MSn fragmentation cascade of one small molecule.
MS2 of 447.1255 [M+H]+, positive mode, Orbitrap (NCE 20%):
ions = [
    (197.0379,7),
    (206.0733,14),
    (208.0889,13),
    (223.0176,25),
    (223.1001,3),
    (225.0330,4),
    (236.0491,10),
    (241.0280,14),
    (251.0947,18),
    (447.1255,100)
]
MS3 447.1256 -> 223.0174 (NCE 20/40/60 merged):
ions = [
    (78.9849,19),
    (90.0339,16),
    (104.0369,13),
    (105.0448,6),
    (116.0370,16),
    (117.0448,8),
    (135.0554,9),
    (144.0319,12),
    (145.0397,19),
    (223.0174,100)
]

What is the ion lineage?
C21H24ClN4O3S+ -(C12H17ClN2)-> C9H7N2O3S+
- Molecular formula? C21H23ClN4O3S
- Connectivity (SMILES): c1cc(C)c(N2CCC(CNC(=O)c3nc(S(C)(=O)=O)n4ccccc34)C2)cc1Cl
